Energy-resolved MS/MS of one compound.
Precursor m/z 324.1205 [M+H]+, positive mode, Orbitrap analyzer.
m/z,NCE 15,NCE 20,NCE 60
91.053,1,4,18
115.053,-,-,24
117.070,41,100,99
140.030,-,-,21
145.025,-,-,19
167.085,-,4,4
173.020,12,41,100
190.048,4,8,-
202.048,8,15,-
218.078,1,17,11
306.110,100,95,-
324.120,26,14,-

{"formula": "C17H16F3NO2", "smiles": "O=C(NCC(O)Cc1ccccc1)c1cccc(C(F)(F)F)c1"}
